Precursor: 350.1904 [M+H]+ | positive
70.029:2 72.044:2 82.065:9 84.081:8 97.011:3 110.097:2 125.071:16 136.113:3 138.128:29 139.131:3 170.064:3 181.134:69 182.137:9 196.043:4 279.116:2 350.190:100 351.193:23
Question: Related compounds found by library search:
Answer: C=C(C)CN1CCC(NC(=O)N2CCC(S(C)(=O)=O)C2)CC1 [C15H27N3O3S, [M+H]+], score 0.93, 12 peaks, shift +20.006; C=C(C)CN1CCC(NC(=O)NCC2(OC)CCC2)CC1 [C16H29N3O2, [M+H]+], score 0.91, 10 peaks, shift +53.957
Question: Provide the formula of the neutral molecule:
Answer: C18H27N3O2S
Question: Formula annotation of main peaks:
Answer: 181.134 C10H17N2O+; 138.128 C9H16N+; 125.071 C6H9N2O+; 84.081 C5H10N+; 82.065 C5H8N+
Question: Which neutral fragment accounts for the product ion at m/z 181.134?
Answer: C8H11NOS
Question: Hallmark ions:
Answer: 84.081 = tetrahydropyridinium (piperidine type)
Question: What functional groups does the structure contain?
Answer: tertiary amine; urea; piperidine; morpholine; thiophene
Question: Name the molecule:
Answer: N-[1-(2-methylprop-2-en-1-yl)piperidin-4-yl]-2-(thiophen-2-yl)morpholine-4-carboxamide
Question: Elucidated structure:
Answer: c1ccsc1C1CN(C(=O)NC2CCN(CC(=C)C)CC2)CCO1
Question: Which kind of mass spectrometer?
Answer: Bruker timsTOF Pro 2
Question: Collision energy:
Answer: stepped 20/40/60 eV
Question: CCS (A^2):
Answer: 185.3
